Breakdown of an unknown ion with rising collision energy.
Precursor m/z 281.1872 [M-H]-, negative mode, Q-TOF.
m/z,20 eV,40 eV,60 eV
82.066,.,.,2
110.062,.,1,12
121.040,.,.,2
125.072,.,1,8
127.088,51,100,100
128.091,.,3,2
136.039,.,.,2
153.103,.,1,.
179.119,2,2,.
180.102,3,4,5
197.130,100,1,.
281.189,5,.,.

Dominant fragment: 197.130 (C10H17N2O2-) at low energy, 127.088 (C6H11N2O-) at high energy.
Exercise: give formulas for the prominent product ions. 197.130 C10H17N2O2-; 127.088 C6H11N2O-; 110.062 C6H8NO-
Suggest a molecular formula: C15H26N2O3
Propose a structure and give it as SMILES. CCCC(=O)N1CCCCC1C(=O)NC1CC(C)(O)C1
Proper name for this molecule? 1-butanoyl-N-[(1r,3s)-3-hydroxy-3-methylcyclobutyl]piperidine-2-carboxamide
